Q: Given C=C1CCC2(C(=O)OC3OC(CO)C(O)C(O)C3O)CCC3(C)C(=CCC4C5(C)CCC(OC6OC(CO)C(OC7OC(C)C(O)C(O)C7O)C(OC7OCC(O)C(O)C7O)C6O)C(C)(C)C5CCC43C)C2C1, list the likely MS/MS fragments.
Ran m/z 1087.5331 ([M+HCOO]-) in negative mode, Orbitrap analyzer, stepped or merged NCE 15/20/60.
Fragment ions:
strong (>30%): 439.3200 71.0135 [C3H3O2-] 101.0243 [C4H5O3-]
